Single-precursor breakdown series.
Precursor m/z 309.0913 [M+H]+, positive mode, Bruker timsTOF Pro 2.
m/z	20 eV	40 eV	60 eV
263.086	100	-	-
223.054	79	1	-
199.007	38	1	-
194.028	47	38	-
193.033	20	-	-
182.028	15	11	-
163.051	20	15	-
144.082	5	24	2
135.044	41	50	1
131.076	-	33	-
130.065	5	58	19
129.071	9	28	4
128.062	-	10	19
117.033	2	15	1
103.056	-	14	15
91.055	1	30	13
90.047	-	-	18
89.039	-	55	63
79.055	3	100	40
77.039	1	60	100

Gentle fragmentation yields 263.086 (C13H15N2O2S+) as the main ion, while stronger fragmentation makes 77.039 (C6H5+) the main ion.
FORMULA	C14H16N2O4S
SMILES	C=CCN(CCC#N)S(=O)(=O)c1cccc(CC(=O)O)c1
